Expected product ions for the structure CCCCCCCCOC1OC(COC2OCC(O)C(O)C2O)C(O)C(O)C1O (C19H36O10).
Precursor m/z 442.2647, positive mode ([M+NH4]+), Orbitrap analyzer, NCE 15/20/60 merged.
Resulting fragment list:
tall (over 30%): m/z 69.033 [C4H5O+]	73.028 [C3H5O2+]	85.028 [C4H5O2+]	97.028 [C5H5O2+]	127.039 [C6H7O3+]	133.050 [C5H9O4+]	145.050 [C6H9O4+]	163.060 [C6H11O5+]	259.082 [C11H15O7+]
medium (5 to 30%): m/z 115.039 [C5H7O3+]	293.197 [C14H29O6+]	295.103 [C11H19O9+]
